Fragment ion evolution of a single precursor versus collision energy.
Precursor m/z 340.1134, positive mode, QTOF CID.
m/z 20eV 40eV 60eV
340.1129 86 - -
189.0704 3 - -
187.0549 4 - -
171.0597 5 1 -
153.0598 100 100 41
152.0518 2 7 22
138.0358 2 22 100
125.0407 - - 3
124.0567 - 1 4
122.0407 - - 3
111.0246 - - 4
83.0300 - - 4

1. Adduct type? [M+H]+
2. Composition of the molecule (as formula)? C15H18FN3O3S
3. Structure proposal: CC(C)Cn1cnc(S(=O)(=O)N2CCOc3cccc(F)c32)c1
4. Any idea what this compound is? 5-fluoro-4-{[1-(2-methylpropyl)-1H-imidazol-4-yl]sulfonyl}-3,4-dihydro-2H-1,4-benzoxazine
